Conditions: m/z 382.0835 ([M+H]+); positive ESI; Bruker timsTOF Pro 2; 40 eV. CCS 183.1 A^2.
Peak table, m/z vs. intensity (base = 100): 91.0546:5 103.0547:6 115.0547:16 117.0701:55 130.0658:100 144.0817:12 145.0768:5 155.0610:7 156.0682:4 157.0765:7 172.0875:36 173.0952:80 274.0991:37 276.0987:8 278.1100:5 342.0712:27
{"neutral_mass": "381.0759", "precursor_ion": "C17H15F3N3O2S+", "fragments": "342.0712 C17H13FN3O2S+, 157.0765 C10H9N2+, 156.0682 C10H8N2+, 91.0546 C7H7+", "formula": "C17H14F3N3O2S", "rdbe": "11", "groups": "aniline nitrogen, sulfonamide, benzene ring, pyrazole, trifluoromethyl", "smiles": "Cc1ccccc1-c1cc(NS(=O)(=O)c2ccccc2C(F)(F)F)[nH]n1", "name": "N-[3-(2-methylphenyl)-1H-pyrazol-5-yl]-2-(trifluoromethyl)benzene-1-sulfonamide"}
